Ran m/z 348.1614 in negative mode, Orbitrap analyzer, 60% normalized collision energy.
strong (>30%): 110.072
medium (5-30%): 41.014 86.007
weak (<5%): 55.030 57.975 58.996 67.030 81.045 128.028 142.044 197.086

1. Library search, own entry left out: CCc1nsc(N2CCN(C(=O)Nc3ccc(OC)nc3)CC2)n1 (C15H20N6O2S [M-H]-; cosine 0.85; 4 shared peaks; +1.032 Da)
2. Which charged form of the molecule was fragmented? [M-H]-
3. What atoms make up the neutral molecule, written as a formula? C15H23N7OS
4. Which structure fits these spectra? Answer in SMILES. CCc1nsc(N2CCN(C(=O)Nc3cn(C)nc3CC)CC2)n1
